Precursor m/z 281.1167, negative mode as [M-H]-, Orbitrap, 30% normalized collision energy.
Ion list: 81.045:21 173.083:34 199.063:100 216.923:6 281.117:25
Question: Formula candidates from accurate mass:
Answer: C11H23FN2OS2 (+1.4 ppm), C12H23ClO5 (+2.0 ppm), C16H17F3O (+2.9 ppm), C14H14N6O (+3.8 ppm), C16H20F2S (-5.0 ppm); 14 CHNOPSFCl formulas within 5 ppm
Question: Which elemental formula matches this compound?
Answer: C14H14N6O
Question: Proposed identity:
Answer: 1-methyl-N-[3-(5-methyl-1H-1,2,4-triazol-3-yl)phenyl]-1H-pyrazole-4-carboxamide
Question: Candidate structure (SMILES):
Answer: c1cc(NC(=O)c2cnn(C)c2)cc(-c2n[nH]c(C)n2)c1
